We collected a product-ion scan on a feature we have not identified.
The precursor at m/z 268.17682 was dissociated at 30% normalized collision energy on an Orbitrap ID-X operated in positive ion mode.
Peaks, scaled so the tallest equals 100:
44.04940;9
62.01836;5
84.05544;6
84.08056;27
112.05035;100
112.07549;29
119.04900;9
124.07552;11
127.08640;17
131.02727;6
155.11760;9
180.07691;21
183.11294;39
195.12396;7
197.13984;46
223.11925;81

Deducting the [M+H]+ adduct from the precursor gives 268.17682 - 1.0073 = 267.1695 Da.
Only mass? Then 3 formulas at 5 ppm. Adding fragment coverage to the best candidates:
C12H21N5O2 +0.1 ppm, 98%
C7H22ClN9 +3.3 ppm, 29%
C9H22FN5O3 -4.2 ppm, 8%
Discriminating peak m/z 112.05035: C12H21N5O2 explains as C4H6N3O+; C7H22ClN9 has no candidate.
Formula C12H21N5O2 matches the most product ion signal (+0.1 ppm, 5 rings plus double bonds).
What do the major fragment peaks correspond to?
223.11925 C10H15N4O2+, loss of dimethylamine or ethylamine (C2H7N)
197.13984 C9H17N4O+, loss of C3H5NO
180.07691 C8H10N3O2+, loss of C4H12N2
127.08640 C6H11N2O+, loss of C6H11N3O
124.07552 C7H10NO+, loss of C5H12N4O
112.07549 C6H10NO+, loss of C6H12N4O
112.05035 C4H6N3O+, loss of C8H16N2O
84.08056 C5H10N+, loss of C7H12N4O2; tetrahydropyridinium (piperidine type)
44.04940 C2H6N+, loss of C10H16N4O2
Which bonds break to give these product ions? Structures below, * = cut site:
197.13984 *N1CCCC(c2nc(N(C)C)no2)C1
180.07691 *C(=O)N1CCCC(c2nc(*)no2)C1
112.07549 *C(=O)N1CCCC(*)C1
112.05035 *c1nc(N(C)C)no1
The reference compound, CCNC(=O)N1CCCC(c2nc(N(C)C)no2)C1, has the formula C12H21N5O2.
